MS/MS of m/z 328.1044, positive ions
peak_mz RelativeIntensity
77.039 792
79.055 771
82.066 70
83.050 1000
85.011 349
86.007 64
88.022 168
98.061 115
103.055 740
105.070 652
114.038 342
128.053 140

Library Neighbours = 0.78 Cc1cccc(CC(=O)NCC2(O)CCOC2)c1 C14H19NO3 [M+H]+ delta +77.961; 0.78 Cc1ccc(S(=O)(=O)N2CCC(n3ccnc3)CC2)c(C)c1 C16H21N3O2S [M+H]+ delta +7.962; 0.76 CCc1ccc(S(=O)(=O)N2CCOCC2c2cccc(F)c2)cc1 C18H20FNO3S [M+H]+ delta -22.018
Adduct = [M+H]+
Formula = C15H21NO3S2
Fragments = 83.050 C5H7O+, 79.055 C6H7+, 77.039 C6H5+
Diagnostic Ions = 77.039 = phenyl
Rdbe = 6
Groups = sulfonamide; thioether; benzene ring
Smiles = CCc1cccc(S(=O)(=O)N2CCSC3COCCC32)c1
Name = 1-(3-ethylbenzenesulfonyl)-octahydropyrano[3,4-b][1,4]thiazine
Instrument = Bruker timsTOF Pro 2
Collision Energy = 60 eV
Ccs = 171.4
